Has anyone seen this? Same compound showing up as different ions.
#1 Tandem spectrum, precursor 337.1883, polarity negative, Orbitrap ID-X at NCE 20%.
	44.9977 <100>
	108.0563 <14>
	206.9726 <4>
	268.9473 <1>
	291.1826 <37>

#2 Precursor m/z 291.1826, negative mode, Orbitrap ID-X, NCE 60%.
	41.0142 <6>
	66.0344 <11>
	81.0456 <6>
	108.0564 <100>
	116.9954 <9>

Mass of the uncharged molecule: 292.1901 from 337.1883 as [M+HCOO]-; 292.1899 from 291.1826 as [M-H]-.
Question: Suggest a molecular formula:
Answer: C15H24N4O2
Question: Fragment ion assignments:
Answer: from the [M+HCOO]- precursor, 291.1826 C15H23N4O2-; 108.0563 C5H6N3-
Question: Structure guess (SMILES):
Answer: CC(Cn1cc(C2CC2)nn1)NC(=O)C1(C)CCCOC1
